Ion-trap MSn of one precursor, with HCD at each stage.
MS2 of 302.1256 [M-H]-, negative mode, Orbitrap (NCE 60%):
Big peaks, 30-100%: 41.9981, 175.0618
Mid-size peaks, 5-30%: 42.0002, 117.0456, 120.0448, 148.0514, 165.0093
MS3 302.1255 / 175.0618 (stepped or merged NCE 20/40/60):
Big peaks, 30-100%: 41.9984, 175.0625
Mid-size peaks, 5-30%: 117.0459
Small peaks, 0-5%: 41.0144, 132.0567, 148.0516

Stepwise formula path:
C14H16N5O3-, minus C6H9NO2 gives C8H7N4O-
- Which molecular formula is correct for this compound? C14H17N5O3
- Identify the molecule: N-[3-(5-oxo-4,5-dihydro-1H-1,2,4-triazol-3-yl)phenyl]-2-propanamidopropanamide
- Structure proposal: CCC(=O)NC(C)C(=O)Nc1cccc(-c2n[nH]c(=O)[nH]2)c1
